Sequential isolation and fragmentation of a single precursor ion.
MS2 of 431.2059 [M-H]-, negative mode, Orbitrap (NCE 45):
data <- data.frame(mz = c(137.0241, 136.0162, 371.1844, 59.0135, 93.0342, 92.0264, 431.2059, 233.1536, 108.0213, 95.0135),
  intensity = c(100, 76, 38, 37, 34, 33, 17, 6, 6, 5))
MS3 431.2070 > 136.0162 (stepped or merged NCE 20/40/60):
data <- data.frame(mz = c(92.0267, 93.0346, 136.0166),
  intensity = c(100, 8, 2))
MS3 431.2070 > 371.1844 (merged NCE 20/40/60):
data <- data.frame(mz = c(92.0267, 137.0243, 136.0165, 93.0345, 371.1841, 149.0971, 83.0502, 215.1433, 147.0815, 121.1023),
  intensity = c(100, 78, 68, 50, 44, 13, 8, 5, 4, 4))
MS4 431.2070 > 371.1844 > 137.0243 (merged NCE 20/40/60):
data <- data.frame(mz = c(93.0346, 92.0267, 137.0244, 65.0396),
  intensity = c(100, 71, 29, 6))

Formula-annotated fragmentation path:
C24H31O7- -(C17H27O4)-> C7H4O3-
C24H31O7- -(C2H4O2)-> C22H27O5- -(C15H22O2)-> C7H5O3-
{"formula": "C24H32O7", "class": "Benzenoids > Benzene and substituted derivatives > Benzoic acids and derivatives", "smiles": "CC(=O)OC1CC(O)(C(C)C)C2C(OC(=O)c3ccc(O)cc3)CC3(C)OC3CC12C"}
